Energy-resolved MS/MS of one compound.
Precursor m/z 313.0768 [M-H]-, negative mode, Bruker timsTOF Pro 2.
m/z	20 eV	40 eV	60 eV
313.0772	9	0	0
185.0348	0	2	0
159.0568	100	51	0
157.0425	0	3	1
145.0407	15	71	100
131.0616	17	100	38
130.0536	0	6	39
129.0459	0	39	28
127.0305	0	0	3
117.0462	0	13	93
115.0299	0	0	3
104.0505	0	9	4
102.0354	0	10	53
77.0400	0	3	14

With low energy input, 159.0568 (C9H7N2O-) is the prominent product ion; with high energy input, 145.0407 (C8H5N2O-) is.
Formula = C15H14N4O2S
Smiles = Cc1cnc(CNC(=O)Cn2c(=O)cnc3ccccc32)s1
Name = N-[(5-methyl-1,3-thiazol-2-yl)methyl]-2-(2-oxo-1,2-dihydroquinoxalin-1-yl)acetamide
